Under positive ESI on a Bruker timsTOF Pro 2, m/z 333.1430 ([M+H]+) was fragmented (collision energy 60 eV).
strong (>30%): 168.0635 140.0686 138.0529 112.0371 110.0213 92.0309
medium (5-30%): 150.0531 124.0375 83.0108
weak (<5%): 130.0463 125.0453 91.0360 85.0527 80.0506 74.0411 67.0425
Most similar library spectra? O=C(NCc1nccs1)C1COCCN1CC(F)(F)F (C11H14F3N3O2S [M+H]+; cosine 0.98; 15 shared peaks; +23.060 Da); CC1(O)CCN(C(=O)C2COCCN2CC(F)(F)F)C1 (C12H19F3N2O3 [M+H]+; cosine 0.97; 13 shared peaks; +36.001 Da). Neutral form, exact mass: 332.1348. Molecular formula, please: C15H19F3N2O3. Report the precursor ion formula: C15H20F3N2O3+. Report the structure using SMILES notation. CCc1ccc(O)c(NC(=O)C2COCCN2CC(F)(F)F)c1.
